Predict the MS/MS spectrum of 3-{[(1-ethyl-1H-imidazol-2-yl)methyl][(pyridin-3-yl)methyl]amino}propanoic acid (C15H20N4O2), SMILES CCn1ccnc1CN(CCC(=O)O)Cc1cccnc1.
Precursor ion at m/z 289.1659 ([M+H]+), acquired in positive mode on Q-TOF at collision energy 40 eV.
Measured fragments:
Big peaks [above 30% of base peak]: 109.076. Mid-size peaks [5-30%]: 81.045 92.050. Small peaks [below 5%]: 97.077 193.097.
